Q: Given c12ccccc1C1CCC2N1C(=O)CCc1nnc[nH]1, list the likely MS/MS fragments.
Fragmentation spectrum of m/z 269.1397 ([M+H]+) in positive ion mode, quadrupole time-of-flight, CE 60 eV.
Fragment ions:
Mass|rel. int.
128.0625|100
96.0562|46
129.0700|37
127.0548|36
124.0511|4
126.0470|2
102.0471|2
